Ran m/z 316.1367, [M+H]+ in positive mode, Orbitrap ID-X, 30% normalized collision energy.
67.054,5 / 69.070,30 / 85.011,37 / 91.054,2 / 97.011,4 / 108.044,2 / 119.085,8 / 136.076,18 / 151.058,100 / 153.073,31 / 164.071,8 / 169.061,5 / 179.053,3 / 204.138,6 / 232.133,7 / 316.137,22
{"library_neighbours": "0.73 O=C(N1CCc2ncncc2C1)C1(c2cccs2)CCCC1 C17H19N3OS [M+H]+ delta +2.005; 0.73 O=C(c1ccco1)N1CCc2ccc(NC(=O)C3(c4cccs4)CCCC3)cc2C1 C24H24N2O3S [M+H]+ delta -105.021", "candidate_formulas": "C18H21NO2S (+0.4 ppm), C16H15F2N5 (-0.4 ppm), C13H22ClN5S (+3.1 ppm), C13H16F3N5O (-4.0 ppm), C13H21F4NOS (+4.5 ppm); 19 CHNOPSFCl formulas within 5 ppm", "formula": "C18H21NO2S", "precursor_ion": "C18H22NO2S+", "smiles": "CCOc1ccc(NC(=O)C2(c3cccs3)CCCC2)cc1"}
